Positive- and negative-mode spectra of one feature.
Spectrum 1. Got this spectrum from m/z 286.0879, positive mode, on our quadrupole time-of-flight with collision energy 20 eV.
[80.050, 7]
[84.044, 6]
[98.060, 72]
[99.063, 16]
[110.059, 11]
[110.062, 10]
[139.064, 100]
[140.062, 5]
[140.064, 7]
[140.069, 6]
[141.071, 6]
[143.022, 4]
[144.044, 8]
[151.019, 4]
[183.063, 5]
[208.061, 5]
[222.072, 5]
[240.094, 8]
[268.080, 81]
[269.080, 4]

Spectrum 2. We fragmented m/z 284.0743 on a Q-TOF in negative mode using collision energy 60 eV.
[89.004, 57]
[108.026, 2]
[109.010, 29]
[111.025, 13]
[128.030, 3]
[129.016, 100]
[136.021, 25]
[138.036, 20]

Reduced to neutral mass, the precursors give 285.0806 from 286.0879 as [M+H]+; 285.0816 from 284.0743 as [M-H]-.
Question: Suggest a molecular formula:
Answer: C13H13F2NO4
Question: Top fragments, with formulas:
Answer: from the [M+H]+ precursor, 268.080 C13H12F2NO3+; 110.059 C6H8NO+; 98.060 C5H8NO+; 84.044 C4H6NO+; 80.050 C5H6N+
Question: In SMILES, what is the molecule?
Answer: O=C(COc1ccc(F)cc1F)NC1CC(C(=O)O)C1
